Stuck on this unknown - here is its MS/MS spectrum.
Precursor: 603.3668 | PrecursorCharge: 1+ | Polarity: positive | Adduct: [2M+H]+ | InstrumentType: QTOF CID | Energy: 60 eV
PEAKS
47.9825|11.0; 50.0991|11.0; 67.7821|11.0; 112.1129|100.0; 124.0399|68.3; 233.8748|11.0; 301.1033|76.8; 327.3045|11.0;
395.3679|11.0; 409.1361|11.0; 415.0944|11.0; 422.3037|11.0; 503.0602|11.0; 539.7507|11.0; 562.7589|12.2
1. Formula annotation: C17H23N3O2
2. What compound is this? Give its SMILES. CC(NC(=O)N1CCCC(C)(O)CC1)c1cccc(C#N)c1
